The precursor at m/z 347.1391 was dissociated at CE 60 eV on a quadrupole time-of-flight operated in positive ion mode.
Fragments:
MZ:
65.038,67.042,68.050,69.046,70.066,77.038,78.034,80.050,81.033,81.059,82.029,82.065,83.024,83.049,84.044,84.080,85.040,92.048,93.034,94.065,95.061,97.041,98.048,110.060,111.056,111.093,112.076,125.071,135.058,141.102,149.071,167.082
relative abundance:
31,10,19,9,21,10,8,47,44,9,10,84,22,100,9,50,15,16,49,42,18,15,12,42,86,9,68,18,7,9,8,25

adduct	[M+H]+
fragments	112.076 C6H10NO+; 111.056 C5H7N2O+; 83.049 C5H7O+
formula	C13H22N4O5S
groups	amide; sulfonamide
smiles	C1(CN(CC(=O)NCC)S(C)(=O)=O)CCC(c2nc(C)no2)O1
